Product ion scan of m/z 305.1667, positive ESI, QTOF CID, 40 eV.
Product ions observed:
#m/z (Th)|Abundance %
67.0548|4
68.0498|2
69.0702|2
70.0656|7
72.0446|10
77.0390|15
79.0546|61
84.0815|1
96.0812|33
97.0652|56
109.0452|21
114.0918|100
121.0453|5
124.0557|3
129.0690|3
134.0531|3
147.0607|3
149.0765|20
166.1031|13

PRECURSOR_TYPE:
[M+H]+
Which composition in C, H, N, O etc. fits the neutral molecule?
C17H21FN2O2
Enter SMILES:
O=C(NCC1(c2cccc(F)c2)CC1)NC1CC2CCC1O2
Which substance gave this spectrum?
3-{[1-(3-fluorophenyl)cyclopropyl]methyl}-1-{7-oxabicyclo[2.2.1]heptan-2-yl}urea
